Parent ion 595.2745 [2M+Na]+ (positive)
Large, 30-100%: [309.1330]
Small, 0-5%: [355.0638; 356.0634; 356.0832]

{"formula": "C15H18N4O2", "fragments": "309.1330 C15H18N4NaO2+", "instrument": "Bruker timsTOF Pro 2", "collision_energy": "20 eV", "ccs": "243.0"}
